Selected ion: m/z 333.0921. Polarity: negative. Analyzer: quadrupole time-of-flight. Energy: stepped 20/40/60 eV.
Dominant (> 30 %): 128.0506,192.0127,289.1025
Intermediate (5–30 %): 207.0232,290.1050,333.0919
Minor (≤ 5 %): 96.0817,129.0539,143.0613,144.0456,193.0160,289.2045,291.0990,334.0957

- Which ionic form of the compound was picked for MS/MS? [M-H]-
- Identify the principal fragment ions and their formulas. 289.1025 C15H17N2O2S-, 207.0232 C9H7N2O2S-, 192.0127 C9H6NO2S-, 128.0506 C9H6N-
- Annotation, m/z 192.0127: C9H6NO2S-
- NEUTRAL_LOSSES: CO2 (carbon dioxide) to 289.1025
- Formula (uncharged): C16H18N2O4S
- Rings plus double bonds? 9
- 2D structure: CCC1(C(=O)O)CCN(S(=O)(=O)c2cccc3ncccc23)C1
